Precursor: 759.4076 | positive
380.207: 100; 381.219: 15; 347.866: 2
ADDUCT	[2M+H]+
FORMULA	C21H25N5O2
FRAGMENTS	380.207 C21H26N5O2+
INSTRUMENT	Bruker timsTOF Pro 2
COLLISION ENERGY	60 eV
CCS	292.3
